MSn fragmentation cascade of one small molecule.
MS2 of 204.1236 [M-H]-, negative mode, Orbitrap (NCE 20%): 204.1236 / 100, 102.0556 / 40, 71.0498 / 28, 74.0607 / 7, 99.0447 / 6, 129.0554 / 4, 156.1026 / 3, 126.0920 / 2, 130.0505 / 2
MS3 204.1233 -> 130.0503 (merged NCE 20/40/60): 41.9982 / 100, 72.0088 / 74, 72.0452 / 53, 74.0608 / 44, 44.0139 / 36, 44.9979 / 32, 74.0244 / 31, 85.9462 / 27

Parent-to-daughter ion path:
C9H18NO4- -(C4H10O)-> C5H8NO3-
Which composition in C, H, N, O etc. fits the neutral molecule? C9H19NO4. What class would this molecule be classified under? Fatty amides. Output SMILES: CC(C)(CO)C(O)C(=O)NCCCO.
